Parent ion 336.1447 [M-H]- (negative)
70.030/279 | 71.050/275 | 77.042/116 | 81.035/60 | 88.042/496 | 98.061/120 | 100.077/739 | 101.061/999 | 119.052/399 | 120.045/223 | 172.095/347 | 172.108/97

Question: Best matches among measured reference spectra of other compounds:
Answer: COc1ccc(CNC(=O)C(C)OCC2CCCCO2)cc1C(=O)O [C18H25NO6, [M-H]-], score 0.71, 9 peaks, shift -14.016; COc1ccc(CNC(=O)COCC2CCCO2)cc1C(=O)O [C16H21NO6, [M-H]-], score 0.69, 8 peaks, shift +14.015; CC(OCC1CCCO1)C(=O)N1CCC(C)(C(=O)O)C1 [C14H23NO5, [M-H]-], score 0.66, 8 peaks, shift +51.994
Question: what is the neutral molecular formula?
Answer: C17H23NO6
Question: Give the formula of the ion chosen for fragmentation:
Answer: C17H22NO6-
Question: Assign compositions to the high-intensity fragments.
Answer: 101.061 C5H9O2-; 100.077 C5H10NO-; 88.042 C3H6NO2-
Question: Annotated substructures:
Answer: carboxylic acid, amide, methoxy, benzene ring
Question: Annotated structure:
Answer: COc1ccc(CNC(=O)C(C)OCC2CCCO2)cc1C(=O)O
Question: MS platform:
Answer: Bruker timsTOF Pro 2
Question: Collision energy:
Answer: 60 eV
Question: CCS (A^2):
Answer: 180.1
